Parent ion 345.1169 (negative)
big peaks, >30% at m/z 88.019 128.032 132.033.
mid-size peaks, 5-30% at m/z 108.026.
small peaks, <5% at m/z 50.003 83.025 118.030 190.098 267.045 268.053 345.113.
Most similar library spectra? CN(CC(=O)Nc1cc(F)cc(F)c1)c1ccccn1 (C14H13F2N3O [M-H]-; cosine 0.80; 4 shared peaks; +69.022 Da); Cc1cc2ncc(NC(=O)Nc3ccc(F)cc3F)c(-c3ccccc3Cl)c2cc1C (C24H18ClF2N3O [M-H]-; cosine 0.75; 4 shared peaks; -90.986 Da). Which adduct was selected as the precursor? [M-H]-. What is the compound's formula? C17H16F2N4O2. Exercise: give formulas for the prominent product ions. 268.053 C14H7FN3O2-, 190.098 C10H12N3O-, 132.033 C7H4N2O-, 128.032 C6H4F2N-, 108.026 C6H3FN-, 88.019 C6H2N-. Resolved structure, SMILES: CN(C)Cc1noc2ccc(NC(=O)Nc3c(F)cccc3F)cc12. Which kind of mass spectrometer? Orbitrap ID-X, MSn scans merged into one pseudo-MS2. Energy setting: stepped or merged NCE 15/20/40/60.
